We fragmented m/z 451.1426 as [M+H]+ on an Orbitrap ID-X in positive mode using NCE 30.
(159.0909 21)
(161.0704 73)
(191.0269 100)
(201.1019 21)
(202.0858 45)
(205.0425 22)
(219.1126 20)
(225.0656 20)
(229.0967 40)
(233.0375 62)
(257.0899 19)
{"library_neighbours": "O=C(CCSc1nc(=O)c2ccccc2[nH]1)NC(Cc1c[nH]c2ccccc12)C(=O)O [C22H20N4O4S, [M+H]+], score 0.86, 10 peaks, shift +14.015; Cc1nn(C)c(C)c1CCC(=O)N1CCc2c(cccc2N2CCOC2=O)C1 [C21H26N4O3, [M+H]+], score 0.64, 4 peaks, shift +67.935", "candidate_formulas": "C23H22N4O4S (-1.9 ppm), C23H28ClFN2S2 (-2.9 ppm), C23H19F5N2O2 (-3.0 ppm); 145 CHNOPSFCl formulas within 5 ppm", "formula": "C23H22N4O4S", "precursor_ion": "C23H23N4O4S+", "smiles": "COC(=O)C(Cc1c[nH]c2ccccc12)NC(=O)CSCc1nc(=O)c2ccccc2[nH]1", "name": "methyl rac-(2S)-3-(1H-indol-3-yl)-2-[[2-[(4-oxo-3H-quinazolin-2-yl)methylsulfanyl]acetyl]amino]propanoate"}
